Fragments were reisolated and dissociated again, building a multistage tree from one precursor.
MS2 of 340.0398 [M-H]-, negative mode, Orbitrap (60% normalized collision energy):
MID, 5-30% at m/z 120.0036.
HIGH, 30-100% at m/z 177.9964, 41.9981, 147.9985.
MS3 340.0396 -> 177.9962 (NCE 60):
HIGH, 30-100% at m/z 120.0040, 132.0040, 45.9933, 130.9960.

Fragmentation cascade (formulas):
C16H10N3O4S- -(C8H6N2O2)-> C8H4NO2S-
- Which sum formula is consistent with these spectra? C16H11N3O4S
- In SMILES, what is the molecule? NC(=O)c1ccc(NC(=O)c2cc3cc([N+](=O)[O-])ccc3s2)cc1
